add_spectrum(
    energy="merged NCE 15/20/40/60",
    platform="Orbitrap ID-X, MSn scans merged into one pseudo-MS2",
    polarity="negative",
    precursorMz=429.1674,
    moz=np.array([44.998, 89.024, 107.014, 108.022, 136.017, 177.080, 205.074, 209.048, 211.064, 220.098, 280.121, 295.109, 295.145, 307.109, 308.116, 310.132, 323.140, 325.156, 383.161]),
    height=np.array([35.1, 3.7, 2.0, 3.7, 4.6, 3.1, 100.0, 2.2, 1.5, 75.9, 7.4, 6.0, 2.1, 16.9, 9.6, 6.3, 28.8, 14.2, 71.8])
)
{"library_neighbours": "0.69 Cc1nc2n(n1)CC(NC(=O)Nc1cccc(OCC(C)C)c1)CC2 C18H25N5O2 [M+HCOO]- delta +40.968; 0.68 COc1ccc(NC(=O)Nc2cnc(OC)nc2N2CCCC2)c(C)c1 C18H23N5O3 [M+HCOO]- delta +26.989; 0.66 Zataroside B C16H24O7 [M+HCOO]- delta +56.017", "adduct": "[M+HCOO]-", "neutral_mass": "384.1685", "formula": "C21H24N2O5", "smiles": "N1(C(=O)c2ccc(OCC(=O)Nc3ccc(OC)cc3)c(OC)c2)CCCC1"}
